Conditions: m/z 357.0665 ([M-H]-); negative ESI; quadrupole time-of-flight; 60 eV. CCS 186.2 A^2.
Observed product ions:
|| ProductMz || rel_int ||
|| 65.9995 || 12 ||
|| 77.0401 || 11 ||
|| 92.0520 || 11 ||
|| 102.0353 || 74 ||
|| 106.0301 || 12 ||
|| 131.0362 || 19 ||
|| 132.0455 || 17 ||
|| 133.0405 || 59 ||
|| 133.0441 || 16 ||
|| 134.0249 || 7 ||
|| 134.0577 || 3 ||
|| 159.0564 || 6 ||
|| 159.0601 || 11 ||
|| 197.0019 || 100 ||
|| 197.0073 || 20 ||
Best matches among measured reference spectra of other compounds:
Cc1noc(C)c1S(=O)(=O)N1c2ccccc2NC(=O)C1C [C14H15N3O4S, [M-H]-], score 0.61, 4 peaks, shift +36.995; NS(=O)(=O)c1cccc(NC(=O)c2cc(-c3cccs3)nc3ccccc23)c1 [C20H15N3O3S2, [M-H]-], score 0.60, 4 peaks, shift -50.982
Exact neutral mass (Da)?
358.0736
Assigned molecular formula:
C16H14N4O4S
Library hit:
2-(4-oxo-3,4-dihydrophthalazin-1-yl)-N-(4-sulfamoylphenyl)acetamide
What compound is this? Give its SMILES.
NS(=O)(=O)c1ccc(NC(=O)Cc2n[nH]c(=O)c3ccccc23)cc1
